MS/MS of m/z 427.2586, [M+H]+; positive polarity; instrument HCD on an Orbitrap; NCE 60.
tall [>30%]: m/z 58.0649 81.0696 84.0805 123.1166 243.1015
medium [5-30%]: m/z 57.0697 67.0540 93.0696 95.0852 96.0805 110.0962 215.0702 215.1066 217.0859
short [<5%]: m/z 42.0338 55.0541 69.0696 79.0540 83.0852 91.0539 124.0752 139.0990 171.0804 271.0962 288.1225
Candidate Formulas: C25H34N2O4 (-1.3 ppm), C25H40ClFS (-2.4 ppm), C25H37ClF2O (+2.9 ppm), C22H35FN2O5 (-3.9 ppm); 33 CHNOPSFCl formulas within 5 ppm
Formula: C25H34N2O4
Rdbe: 10
Groups: amide; secondary amine; benzene ring; piperidine
Smiles: O=C(NC1CC(C)(C)NC(C)(C)C1)C(C)Oc1cc(C)cc2oc(=O)c3c(c12)CCC3
